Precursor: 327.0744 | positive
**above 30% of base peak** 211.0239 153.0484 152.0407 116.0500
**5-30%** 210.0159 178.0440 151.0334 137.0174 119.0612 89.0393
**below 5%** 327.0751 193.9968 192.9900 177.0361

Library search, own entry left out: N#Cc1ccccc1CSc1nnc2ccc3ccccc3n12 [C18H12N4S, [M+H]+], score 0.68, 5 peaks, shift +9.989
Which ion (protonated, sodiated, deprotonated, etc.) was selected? [M+H]+
Candidate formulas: C11H18O9S (-0.1 ppm), C12H17ClF2N2O2S (+1.2 ppm), C13H7FN8O2 (-1.5 ppm), C16H14N4S2 (+3.5 ppm), C11H14F3N2O4P (+8.6 ppm); 90 CHNOPSFCl formulas within 10 ppm
Identify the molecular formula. C16H14N4S2
Annotate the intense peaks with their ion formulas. 211.0239 C8H9N3S2+, 210.0159 C8H8N3S2+, 178.0440 C8H8N3S+, 116.0500 C8H6N+, 89.0393 C7H5+
Translate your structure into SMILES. n1c(SCc2ccc(C#N)cc2)nc(N)c2c(C)c(C)sc12
Instrument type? Bruker timsTOF Pro 2
Collision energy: 40 eV
CCS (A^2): 179.3
